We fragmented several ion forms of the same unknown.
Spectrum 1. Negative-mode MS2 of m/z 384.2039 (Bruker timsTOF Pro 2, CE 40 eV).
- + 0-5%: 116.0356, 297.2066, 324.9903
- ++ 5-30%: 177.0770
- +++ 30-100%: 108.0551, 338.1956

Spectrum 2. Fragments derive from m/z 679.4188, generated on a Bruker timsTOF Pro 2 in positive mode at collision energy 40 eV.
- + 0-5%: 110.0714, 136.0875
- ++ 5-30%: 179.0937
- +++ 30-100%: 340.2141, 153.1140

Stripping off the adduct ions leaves 339.2057 from 384.2039 as [M+HCOO]-, 339.2058 from 679.4188 as [2M+H]+.
FORMULA: C19H25N5O
FRAGMENTS: from the [M+HCOO]- precursor, 338.1956 C19H24N5O-, 177.0770 C8H9N4O-, 108.0551 C5H6N3-
SMILES: Cc1ccccc1C1(CNC(=O)NC(C)c2nnc3n2CCC3)CC1
